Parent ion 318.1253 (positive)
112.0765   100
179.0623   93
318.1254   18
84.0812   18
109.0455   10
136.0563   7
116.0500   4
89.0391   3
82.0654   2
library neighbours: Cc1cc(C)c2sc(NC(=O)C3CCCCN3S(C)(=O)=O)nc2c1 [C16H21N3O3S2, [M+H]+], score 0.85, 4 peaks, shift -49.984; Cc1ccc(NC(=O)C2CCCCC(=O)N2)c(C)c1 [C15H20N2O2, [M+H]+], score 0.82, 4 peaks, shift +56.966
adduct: [M+H]+
candidate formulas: C16H16FN3O3 (+1.4 ppm), C14H13F2N7 (-6.4 ppm), C9H21F2N5OS2 (+7.8 ppm); 51 CHNOPSFCl formulas within 10 ppm
formula: C16H16FN3O3
fragments: 179.0623 C9H8FN2O+; 136.0563 C8H7FN+; 116.0500 C8H6N+; 112.0765 C6H10NO+; 109.0455 C7H6F+; 84.0812 C5H10N+
smiles: CN1C(=O)CCCC1C(=O)Nc1nc(-c2ccccc2F)co1
name: N-[4-(2-fluorophenyl)-1,3-oxazol-2-yl]-1-methyl-6-oxopiperidine-2-carboxamide
instrument: Bruker timsTOF Pro 2
collision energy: stepped 20/40/60 eV
ccs: 176.0
